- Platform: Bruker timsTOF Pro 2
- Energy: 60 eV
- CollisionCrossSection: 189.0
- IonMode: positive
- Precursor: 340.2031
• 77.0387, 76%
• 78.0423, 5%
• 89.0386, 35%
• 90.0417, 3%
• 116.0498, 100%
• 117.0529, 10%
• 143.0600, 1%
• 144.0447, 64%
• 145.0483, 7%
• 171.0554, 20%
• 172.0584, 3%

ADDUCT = [M+H]+
FORMULA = C20H25N3O2
GROUPS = amide; benzene ring; piperidine
SMILES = CC(C)C1(C)CCN(C(=O)c2cnc(Oc3ccccc3)cn2)CC1
